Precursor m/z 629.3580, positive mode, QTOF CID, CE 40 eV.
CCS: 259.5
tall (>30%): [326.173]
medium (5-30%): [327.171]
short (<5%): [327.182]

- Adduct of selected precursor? [2M+Na]+
- What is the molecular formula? C18H25NO3
- Which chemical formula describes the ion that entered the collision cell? C36H50N2NaO6+
- Give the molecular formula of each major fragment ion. 326.173 C18H25NNaO3+
